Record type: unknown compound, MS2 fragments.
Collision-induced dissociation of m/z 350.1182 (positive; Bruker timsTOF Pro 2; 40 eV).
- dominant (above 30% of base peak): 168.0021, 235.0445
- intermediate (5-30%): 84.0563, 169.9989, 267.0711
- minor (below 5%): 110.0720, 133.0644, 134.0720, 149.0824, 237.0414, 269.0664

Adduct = [M+H]+
Formula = C16H17ClFN5O
Smiles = COC1CC(c2nc(C)n[nH]2)N(Cc2ccc(F)c(C#N)c2Cl)C1
